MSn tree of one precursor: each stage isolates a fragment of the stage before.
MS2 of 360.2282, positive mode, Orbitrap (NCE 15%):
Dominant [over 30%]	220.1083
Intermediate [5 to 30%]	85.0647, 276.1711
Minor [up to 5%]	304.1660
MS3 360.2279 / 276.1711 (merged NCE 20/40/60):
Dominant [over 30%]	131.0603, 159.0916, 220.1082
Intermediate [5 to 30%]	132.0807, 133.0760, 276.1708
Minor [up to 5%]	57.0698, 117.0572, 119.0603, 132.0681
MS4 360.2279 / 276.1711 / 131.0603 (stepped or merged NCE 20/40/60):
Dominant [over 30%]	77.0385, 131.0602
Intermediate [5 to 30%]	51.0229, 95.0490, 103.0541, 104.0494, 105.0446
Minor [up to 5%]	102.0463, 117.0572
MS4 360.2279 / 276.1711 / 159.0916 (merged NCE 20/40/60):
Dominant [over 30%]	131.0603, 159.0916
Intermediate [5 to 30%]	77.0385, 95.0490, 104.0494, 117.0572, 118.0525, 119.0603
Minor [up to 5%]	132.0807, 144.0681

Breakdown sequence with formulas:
C20H30N3O3+, minus C5H8O gives C15H22N3O2+, minus C7H15NO2 gives C8H7N2+
C20H30N3O3+, minus C5H8O gives C15H22N3O2+, minus C5H11NO2 gives C10H11N2+
{"adduct": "[M+H]+", "formula": "C20H29N3O3", "smiles": "CC(Cc1cccc2c1cnn2C1CCCCO1)NC(=O)OC(C)(C)C"}
